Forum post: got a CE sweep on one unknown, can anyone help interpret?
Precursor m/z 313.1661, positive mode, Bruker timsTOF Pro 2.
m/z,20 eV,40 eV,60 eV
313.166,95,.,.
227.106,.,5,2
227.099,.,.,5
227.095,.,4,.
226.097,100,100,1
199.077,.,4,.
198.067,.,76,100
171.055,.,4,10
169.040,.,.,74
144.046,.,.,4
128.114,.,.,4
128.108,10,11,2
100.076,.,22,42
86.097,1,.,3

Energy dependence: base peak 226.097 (C13H12N3O+) at low CE -> 198.067 (C11H8N3O+) at high CE.
- Adduct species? [M+H]+
- Provide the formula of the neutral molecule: C17H20N4O2
- Structure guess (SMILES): c1ccc2c(c1)oc1c(NCCCN3CCOCC3)ncnc12
